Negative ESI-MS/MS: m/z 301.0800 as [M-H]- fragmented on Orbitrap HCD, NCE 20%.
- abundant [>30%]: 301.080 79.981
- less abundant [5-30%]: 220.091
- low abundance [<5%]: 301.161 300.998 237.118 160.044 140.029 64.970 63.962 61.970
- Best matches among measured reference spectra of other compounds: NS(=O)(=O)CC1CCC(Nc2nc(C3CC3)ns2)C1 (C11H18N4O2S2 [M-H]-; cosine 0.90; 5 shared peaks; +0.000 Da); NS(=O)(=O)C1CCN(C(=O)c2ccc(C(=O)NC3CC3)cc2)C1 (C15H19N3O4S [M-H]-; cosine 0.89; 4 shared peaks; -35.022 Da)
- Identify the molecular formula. C11H18N4O2S2
- Formula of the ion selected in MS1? C11H17N4O2S2-
- MS2 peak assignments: 220.091 C11H14N3S-, 140.029 C5H6N3S-, 79.981 H2NO2S-
- Total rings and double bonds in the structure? 5
- Which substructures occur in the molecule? sulfonamide; piperidine
- Annotated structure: NS(=O)(=O)CC1CCCN(c2nc(C3CC3)ns2)C1
